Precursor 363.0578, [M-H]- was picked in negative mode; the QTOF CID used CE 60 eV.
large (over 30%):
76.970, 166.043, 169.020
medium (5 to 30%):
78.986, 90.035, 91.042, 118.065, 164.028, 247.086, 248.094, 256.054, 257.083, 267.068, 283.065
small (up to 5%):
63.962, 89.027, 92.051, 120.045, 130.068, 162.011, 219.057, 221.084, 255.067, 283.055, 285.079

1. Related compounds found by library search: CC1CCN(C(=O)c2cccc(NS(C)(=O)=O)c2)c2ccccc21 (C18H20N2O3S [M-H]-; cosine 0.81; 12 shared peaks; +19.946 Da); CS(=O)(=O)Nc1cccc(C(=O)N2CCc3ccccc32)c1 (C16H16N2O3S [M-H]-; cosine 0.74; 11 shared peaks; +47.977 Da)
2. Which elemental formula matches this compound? C17H17ClN2O3S
3. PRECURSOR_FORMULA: C17H16ClN2O3S-
4. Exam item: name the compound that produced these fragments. N-[3-(6-chloro-1,2,3,4-tetrahydroquinoline-1-carbonyl)phenyl]methanesulfonamide
5. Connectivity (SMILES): CS(=O)(=O)Nc1cccc(C(=O)N2CCCc3cc(Cl)ccc32)c1
